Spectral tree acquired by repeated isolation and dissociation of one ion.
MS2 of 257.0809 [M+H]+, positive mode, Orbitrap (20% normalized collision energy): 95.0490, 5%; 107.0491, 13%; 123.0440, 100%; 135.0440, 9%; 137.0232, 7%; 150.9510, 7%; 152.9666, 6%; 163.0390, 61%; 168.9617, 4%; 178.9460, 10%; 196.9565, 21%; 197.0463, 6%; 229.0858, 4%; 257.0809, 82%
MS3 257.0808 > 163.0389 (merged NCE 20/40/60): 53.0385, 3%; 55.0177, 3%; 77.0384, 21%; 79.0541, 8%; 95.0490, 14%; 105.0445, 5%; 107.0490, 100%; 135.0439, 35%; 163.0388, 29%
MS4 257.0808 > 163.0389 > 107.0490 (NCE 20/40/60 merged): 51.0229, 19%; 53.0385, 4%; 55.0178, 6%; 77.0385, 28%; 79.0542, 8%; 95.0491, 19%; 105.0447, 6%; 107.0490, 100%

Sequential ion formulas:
C15H13O4+ -(C6H6O)-> C9H7O3+ -(C2O2)-> C7H7O+
Composition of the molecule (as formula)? C15H12O4. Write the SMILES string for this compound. C1Oc2cc(O)ccc2C(=O)C1c1ccc(O)cc1. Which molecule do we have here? s-dihydrodaidzein.
